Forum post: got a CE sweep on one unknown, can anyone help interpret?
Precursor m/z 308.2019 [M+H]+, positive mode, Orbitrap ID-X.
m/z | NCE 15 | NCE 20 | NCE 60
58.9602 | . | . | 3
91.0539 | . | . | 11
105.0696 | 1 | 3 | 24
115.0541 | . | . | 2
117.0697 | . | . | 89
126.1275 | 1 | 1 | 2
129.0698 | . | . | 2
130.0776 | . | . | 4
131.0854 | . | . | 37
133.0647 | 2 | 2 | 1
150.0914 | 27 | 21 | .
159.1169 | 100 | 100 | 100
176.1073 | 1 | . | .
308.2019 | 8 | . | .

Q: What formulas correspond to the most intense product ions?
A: 159.1169 C12H15+, 150.0914 C9H12NO+, 131.0854 C10H11+, 117.0697 C9H9+, 105.0696 C8H9+, 91.0539 C7H7+
Q: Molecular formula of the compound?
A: C21H25NO
Q: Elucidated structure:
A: c1ccccc1CCC(=O)NC(C)c1ccc2c(c1)CCCC2
